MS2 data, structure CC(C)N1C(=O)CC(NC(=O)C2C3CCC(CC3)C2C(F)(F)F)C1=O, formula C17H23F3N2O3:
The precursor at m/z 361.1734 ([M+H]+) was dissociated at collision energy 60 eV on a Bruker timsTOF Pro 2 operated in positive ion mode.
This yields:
# Big peaks
115.0356, 135.0422
# Mid-size peaks
95.0294, 109.0456, 137.0766, 149.0580, 177.0893
# Small peaks
85.0450, 91.0545, 93.0700, 97.0419, 117.0703, 129.0516, 157.0831
Ion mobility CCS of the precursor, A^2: 182.4
